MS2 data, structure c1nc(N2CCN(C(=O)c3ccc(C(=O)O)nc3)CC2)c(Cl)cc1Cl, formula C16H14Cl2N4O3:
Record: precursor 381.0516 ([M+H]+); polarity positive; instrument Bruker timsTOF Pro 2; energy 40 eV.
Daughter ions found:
mass | abundance
78.035 | 0.141
106.029 | 0.248
147.056 | 0.103
150.019 | 0.122
174.984 | 0.064
186.983 | 0.371
188.999 | 0.372
215.014 | 0.104
216.010 | 0.363
230.025 | 0.065
258.020 | 1.000
292.004 | 0.055
CCS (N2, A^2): 193.4
